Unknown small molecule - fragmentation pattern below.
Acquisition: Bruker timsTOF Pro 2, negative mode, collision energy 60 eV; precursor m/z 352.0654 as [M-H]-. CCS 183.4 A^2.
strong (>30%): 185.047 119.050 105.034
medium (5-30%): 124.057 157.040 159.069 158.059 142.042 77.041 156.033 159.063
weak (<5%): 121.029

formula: C16H16FNO5S
smiles: COc1ccc(CC(=O)O)cc1S(=O)(=O)N(C)c1ccc(F)cc1
